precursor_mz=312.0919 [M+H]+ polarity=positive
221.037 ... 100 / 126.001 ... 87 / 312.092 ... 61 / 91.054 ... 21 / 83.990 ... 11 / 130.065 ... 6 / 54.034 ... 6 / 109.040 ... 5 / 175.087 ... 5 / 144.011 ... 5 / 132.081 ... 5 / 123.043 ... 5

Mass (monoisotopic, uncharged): 311.0841
Which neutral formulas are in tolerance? C9H18ClF4N3S (0.0 ppm), C15H19ClNO2P (+1.4 ppm), C9H12F3N5O4 (+1.6 ppm), C15H13N5OS (+1.7 ppm); 26 CHNOPSFCl formulas within 5 ppm
Formula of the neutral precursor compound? C15H13N5OS
Marker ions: 91.054 = benzyl/tropylium
Propose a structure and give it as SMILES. c1c(-c2nn3c(CCc4ccccc4)nnc3s2)noc1C
Which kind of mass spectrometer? Orbitrap ID-X
Energy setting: 45% (normalized)
